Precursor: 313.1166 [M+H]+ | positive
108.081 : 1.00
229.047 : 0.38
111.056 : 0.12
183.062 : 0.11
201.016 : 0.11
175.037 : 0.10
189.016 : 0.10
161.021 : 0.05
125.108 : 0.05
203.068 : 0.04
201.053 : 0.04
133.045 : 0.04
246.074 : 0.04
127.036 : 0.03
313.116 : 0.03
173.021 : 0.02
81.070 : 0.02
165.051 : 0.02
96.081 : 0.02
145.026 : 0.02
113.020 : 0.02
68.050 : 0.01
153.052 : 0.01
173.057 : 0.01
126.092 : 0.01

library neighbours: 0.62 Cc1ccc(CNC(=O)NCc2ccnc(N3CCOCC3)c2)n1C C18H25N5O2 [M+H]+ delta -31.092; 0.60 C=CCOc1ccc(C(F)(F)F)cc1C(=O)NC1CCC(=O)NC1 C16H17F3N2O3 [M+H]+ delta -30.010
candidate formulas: C7H18Cl2N10 (+0.1 ppm), C11H17N6O3P (-2.1 ppm), C15H15F3N2O2 (+2.4 ppm), C20H18ClF (+3.9 ppm), C17H22ClFS (-6.9 ppm); 52 CHNOPSFCl formulas within 10 ppm
formula: C15H15F3N2O2
fragments: 229.047 C11H8F3O2+, 201.016 C9H4F3O2+, 183.062 C10H9F2O+, 175.037 C8H6F3O+, 111.056 C5H7N2O+
rdbe: 8
groups: amide; nitrile; benzene ring; trifluoromethyl
smiles: C=CCOc1ccc(C(F)(F)F)cc1C(=O)NCC(C)C#N
instrument: Bruker timsTOF Pro 2
collision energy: stepped 20/40/60 eV
ccs: 168.9
